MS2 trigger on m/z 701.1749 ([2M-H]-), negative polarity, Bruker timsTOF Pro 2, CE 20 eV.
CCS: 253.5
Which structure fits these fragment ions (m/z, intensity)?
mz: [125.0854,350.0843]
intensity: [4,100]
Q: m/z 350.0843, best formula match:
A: C15H17ClN5OS-
Q: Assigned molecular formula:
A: C15H18ClN5OS
Q: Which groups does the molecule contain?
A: urea; thioether; benzene ring; aryl chloride
Q: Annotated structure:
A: CCc1nc(CNC(=O)NC2CCSc3ccc(Cl)cc32)n[nH]1
